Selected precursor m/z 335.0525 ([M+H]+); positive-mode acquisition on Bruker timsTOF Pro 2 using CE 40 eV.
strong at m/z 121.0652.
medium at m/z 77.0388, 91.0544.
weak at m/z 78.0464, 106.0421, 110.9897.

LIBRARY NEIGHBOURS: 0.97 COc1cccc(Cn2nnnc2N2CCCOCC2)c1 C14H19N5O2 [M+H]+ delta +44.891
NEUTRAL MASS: 334.0446
CANDIDATE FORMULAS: C15H14N2O3S2 (+1.9 ppm), C7H17Cl2N6O3P (-7.4 ppm), C13H5F3N6O2 (+7.8 ppm); 113 CHNOPSFCl formulas within 10 ppm
FORMULA: C15H14N2O3S2
DIAGNOSTIC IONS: 91.0544 = benzyl/tropylium, 77.0388 = phenyl
SMILES: COc1cccc(CS(=O)Cc2noc(-c3ccsc3)n2)c1
NAME: 3-{[(3-methoxyphenyl)methanesulfinyl]methyl}-5-(thiophen-3-yl)-1,2,4-oxadiazole
